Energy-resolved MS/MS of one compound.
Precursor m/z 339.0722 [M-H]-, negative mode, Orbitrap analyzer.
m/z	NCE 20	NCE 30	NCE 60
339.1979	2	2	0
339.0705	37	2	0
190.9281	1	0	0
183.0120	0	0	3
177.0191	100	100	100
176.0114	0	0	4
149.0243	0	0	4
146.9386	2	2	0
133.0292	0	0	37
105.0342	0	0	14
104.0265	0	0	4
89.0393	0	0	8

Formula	C15H16O9
Smiles	O=c1ccc2cc(OC3OC(CO)C(O)C(O)C3O)c(O)cc2o1
Name	Esculin
Reported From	Fraxinus ornus, Fraxinus longicuspis, Taraxacum officinale and 17 more
